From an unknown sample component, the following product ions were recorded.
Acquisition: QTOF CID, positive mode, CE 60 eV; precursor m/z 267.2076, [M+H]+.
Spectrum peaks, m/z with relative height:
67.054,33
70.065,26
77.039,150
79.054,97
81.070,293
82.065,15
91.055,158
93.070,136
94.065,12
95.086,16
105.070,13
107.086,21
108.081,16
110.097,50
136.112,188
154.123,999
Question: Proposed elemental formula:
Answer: C15H26N2O2
Question: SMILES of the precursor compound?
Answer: CC(C(=O)NC1CCCC1)N1CC2CCC(O)C2C1
